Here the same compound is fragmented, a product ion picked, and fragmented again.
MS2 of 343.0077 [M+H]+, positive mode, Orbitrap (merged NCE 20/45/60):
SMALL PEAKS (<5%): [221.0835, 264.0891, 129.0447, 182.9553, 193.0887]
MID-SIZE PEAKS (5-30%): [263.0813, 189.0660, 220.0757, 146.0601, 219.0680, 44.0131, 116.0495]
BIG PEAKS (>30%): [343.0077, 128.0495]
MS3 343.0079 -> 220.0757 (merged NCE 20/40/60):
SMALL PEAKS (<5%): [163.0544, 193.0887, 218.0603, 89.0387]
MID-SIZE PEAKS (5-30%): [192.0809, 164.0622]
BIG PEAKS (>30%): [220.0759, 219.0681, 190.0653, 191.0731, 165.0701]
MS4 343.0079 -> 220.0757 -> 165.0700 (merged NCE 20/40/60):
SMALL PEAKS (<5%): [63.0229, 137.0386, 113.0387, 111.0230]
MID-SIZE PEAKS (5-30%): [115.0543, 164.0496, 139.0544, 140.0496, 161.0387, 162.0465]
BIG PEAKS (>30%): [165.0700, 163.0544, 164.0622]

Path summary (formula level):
C16H12BrN2O2+ -(CH2BrNO)-> C15H10NO+ -(C2HNO)-> C13H9+
1. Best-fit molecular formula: C16H11BrN2O2
2. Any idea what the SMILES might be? NC(=O)c1cc(Oc2ccc(Br)cc2)nc2ccccc12
